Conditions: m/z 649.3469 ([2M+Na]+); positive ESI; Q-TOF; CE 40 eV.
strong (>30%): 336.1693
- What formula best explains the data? C18H23N3O2
- Identify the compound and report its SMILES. O=C(NCCc1coc(-c2ccccc2)n1)N1CCCCCC1
